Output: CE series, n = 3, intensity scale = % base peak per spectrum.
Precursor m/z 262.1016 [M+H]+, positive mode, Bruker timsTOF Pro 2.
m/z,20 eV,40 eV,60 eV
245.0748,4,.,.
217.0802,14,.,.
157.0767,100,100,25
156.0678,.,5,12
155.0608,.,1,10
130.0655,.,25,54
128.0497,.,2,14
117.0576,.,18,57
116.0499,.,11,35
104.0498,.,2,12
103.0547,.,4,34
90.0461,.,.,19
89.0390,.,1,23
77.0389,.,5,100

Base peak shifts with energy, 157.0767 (C10H9N2+) first, then 77.0389 (C6H5+) at the top of the ramp.
Neutral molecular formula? C13H15N3OS
Propose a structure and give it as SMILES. CC(SCc1ccn(-c2ccccc2)n1)C(N)=O
